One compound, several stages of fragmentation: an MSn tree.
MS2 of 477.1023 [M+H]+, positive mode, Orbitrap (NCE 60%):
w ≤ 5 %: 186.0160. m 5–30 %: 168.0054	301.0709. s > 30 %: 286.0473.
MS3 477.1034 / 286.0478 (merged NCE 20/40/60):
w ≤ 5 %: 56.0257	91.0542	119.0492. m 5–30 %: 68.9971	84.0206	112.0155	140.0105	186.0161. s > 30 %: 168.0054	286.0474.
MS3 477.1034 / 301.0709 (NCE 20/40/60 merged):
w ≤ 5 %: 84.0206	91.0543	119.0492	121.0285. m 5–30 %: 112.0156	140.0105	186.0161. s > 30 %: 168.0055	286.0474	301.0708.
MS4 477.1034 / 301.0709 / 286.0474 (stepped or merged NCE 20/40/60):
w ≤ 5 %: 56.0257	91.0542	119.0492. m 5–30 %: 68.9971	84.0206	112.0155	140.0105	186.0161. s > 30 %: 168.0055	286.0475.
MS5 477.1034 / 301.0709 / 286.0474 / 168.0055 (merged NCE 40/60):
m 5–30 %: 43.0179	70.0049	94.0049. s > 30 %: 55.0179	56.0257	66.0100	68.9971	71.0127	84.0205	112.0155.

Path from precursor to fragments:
C22H21O12+, minus C7H11O6 gives C15H10O6+
C22H21O12+, minus C6H8O6 gives C16H13O6+, minus CH3 gives C15H10O6+
Question: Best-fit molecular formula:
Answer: C22H20O12
Question: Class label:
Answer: Flavonoid glycosides
Question: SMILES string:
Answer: COc1c(OC2OC(C(=O)O)C(O)C(O)C2O)cc2oc(-c3ccccc3O)cc(=O)c2c1O
